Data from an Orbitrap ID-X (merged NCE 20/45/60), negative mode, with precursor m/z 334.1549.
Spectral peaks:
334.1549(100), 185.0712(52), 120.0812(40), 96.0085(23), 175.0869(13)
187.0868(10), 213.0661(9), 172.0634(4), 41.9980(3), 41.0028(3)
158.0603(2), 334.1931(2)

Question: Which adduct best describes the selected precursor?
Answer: [M-H]-
Question: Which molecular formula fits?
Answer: C20H21N3O2
Question: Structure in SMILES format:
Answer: Cc1ccc(-c2cc(=O)n(CC(=O)Nc3ccc(C)c(C)c3)[nH]2)cc1
Question: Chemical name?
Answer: N-(3,4-DIMETHYLPHENYL)-2-[3-(4-METHYLPHENYL)-5-OXO-2,5-DIHYDRO-1H-PYRAZOL-1-YL]ACETAMIDE
